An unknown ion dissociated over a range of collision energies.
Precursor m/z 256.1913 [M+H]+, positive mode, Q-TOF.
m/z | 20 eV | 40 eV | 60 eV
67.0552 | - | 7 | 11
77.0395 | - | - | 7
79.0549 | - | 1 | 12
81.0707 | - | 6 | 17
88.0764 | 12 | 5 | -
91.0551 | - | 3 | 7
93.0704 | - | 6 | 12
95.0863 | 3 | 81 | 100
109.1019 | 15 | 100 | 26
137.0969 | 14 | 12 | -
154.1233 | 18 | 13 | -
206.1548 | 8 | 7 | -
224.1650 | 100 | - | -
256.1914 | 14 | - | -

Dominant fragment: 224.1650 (C13H22NO2+) at low energy, 95.0863 (C7H11+) at high energy.
Fragments: 224.1650 C13H22NO2+, 154.1233 C9H16NO+, 137.0969 C9H13O+, 109.1019 C8H13+, 95.0863 C7H11+, 93.0704 C7H9+, 88.0764 C4H10NO+, 81.0707 C6H9+
Formula: C14H25NO3
Smiles: COC(C)(CO)CNC(=O)CC1CC2CCC1C2
